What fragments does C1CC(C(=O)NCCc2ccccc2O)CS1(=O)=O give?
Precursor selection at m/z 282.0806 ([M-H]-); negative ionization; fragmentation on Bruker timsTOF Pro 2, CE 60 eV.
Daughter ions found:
63.961:21 64.969:17 90.984:31 94.028:2 98.060:6 107.050:9 117.033:14 119.050:100 136.078:3
